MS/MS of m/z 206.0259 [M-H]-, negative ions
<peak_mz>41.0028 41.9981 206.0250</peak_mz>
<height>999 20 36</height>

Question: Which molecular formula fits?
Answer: C10H6FNO3
Question: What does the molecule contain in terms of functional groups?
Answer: carboxylic acid, benzene ring, aryl fluoride
Question: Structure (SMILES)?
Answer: O=C(O)c1cc(-c2cccc(F)c2)no1
Question: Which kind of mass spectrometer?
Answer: Orbitrap ID-X
Question: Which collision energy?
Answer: NCE 20
